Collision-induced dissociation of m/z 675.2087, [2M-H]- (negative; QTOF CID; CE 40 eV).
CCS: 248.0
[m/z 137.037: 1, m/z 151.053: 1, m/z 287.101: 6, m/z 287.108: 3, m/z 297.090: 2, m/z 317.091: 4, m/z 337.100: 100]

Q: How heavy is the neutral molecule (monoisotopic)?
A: 338.1078
Q: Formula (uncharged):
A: C16H16F2N2O4
Q: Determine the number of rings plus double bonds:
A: 9
Q: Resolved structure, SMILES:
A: COc1cc(CCNC(=O)c2ccc(=O)[nH]c2)ccc1OC(F)F
